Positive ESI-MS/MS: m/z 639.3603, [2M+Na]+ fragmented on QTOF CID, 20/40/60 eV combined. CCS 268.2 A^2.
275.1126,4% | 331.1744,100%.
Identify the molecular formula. C15H24N4O3. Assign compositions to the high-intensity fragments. 331.1744 C15H24N4NaO3+; 275.1126 C11H16N4NaO3+. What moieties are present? amide; morpholine; pyrazole. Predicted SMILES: Cc1cc(C(=O)NCC(=O)N2CCOCC2)nn1C(C)(C)C.
